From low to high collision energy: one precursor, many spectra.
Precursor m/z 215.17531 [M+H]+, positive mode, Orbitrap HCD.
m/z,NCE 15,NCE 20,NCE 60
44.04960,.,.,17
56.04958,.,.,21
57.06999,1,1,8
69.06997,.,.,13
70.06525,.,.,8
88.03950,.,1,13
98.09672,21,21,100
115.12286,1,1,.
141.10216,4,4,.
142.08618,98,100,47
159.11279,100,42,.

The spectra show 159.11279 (C7H15N2O2+) as the strongest signal at low energy, with 98.09672 (C6H12N+) taking its place at high energy.
- What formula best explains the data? C11H22N2O2
- To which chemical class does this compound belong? Piperidines
- Proposed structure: CC(C)(C)OC(=O)N1CCC(CN)CC1
